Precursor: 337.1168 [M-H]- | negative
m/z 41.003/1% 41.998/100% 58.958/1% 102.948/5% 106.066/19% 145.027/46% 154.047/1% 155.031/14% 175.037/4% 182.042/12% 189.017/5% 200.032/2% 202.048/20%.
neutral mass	338.1242
formula	C17H17F3N2O2
precursor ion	C17H16F3N2O2-
smiles	Cc1ccc(NC(=O)NCC(O)c2ccc(C(F)(F)F)cc2)cc1
instrument	Orbitrap ID-X
collision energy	NCE 60
